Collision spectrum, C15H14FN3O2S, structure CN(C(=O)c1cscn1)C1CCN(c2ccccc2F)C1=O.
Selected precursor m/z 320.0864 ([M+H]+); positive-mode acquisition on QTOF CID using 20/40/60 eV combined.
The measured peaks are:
77.039:144 83.990:139 111.985:999 113.981:50 124.056:796 150.072:70 169.044:536 171.040:30 320.087:554
Collision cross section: 168.6
